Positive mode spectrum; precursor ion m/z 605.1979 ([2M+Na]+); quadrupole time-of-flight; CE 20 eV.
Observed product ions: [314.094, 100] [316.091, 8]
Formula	C14H17N3O2S
